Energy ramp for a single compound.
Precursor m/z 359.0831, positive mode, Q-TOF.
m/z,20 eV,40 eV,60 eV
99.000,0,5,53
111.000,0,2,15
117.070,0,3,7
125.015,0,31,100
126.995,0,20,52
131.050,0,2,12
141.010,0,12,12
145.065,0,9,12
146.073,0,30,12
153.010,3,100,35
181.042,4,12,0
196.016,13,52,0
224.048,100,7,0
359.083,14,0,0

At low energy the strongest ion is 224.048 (C11H11ClNO2+), but at high energy 125.015 (C7H6Cl+) outgrows it.
Precursor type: [M+H]+
What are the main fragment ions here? 224.048 C11H11ClNO2+; 196.016 C9H7ClNO2+; 181.042 C10H10ClO+; 153.010 C8H6ClO+; 145.065 C10H9O+; 141.010 C7H6ClO+; 131.050 C9H7O+; 126.995 C6H4ClO+
What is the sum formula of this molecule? C15H19ClN2O4S
Inferred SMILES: c1(Cl)ccc(OC2CCN(C(=O)NC3CCS(=O)(=O)C3)C2)cc1
